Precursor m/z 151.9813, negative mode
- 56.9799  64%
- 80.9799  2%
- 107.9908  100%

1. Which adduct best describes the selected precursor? [M-H]-
2. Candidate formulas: C6H3NO2S (+0.8 ppm)
3. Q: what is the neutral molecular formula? C6H3NO2S
4. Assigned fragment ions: 107.9908 C5H2NS-
5. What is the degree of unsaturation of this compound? 6
6. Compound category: Thiophenes / Thiophene carboxylic acids and derivatives
7. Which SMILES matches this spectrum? s1c(C#N)ccc1C(=O)O
8. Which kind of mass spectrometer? Orbitrap ID-X
9. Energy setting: stepped or merged NCE 15/20/60
